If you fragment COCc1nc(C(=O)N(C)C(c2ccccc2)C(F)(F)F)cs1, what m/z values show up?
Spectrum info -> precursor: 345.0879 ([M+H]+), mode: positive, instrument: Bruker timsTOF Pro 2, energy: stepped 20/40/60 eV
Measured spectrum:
98.007:49 109.045:336 155.028:46[C6H7N2OS+] 156.012:999[C6H6NO2S+] 159.042:498[C8H6F3+] 174.022:45 313.063:78[C14H12F3N2OS+] 345.089:85[C15H16F3N2O2S+]
CCS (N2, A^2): 174.9
